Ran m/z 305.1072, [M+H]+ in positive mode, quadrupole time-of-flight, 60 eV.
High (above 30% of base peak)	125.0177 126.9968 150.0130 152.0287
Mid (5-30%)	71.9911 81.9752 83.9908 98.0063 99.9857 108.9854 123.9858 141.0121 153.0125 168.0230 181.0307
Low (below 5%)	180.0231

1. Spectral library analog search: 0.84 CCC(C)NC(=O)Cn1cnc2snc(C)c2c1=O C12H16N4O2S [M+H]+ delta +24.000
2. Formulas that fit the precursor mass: C10H19ClF2N2O4 (-0.7 ppm), C14H16N4O2S (+1.7 ppm), C10H16N4O7 (-6.5 ppm); 51 CHNOPSFCl formulas within 10 ppm
3. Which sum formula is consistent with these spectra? C14H16N4O2S
4. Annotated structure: C=CCN(CC=C)C(=O)Cn1cnc2snc(C)c2c1=O
